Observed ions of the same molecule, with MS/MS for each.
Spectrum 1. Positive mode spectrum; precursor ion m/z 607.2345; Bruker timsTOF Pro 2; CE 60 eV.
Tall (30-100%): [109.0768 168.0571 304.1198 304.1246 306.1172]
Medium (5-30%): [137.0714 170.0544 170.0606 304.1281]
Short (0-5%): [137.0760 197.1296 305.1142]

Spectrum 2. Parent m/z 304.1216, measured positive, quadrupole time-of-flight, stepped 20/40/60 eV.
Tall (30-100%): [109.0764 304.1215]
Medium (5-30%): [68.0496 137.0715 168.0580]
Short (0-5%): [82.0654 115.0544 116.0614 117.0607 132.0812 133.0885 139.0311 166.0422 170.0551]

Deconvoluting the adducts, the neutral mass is 303.1136 from 607.2345 as [2M+H]+, 303.1143 from 304.1216 as [M+H]+.
Suggest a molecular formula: C16H18ClN3O
Annotate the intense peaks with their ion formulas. from the [M+H]+ precursor, 168.0580 C9H11ClN+; 137.0715 C7H9N2O+; 109.0764 C6H9N2+; 68.0496 C4H6N+
Any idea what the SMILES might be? Cc1n[nH]c(C)c1CC(=O)N1CCc2cccc(Cl)c2C1
Assigned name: 1-(8-chloro-1,2,3,4-tetrahydroisoquinolin-2-yl)-2-(3,5-dimethyl-1H-pyrazol-4-yl)ethan-1-one
